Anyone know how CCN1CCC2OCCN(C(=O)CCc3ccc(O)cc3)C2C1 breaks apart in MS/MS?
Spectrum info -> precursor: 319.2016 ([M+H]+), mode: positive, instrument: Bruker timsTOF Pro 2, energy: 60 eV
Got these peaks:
| m/z | rel. int. |
|---|---|
| 110.095 | 100 |
| 77.037 | 51 |
| 245.019 | 13 |
| 150.130 | 9 |
